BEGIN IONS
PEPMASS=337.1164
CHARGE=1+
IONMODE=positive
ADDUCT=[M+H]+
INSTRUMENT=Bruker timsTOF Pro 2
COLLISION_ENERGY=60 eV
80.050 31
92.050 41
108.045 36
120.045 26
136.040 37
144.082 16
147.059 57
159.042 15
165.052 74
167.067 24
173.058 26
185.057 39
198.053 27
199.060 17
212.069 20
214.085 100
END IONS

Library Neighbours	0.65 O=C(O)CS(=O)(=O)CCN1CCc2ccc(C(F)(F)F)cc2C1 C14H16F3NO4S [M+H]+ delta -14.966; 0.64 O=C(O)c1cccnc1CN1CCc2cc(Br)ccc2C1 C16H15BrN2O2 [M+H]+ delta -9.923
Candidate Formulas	C12H18F6N2S (-1.1 ppm), C17H15F3N2O2 (+1.7 ppm), C10H20F4N4S2 (+7.7 ppm), C15H14F6N2 (+8.9 ppm); 81 CHNOPSFCl formulas within 10 ppm
Formula	C17H15F3N2O2
Fragments	214.085 C11H11F3N+, 185.057 C10H8F3+, 147.059 C10H8F+
Name	2-{[7-(trifluoromethyl)-1,2,3,4-tetrahydroisoquinolin-2-yl]methyl}pyridine-3-carboxylic acid
Smiles	O=C(O)c1cccnc1CN1CCc2ccc(C(F)(F)F)cc2C1
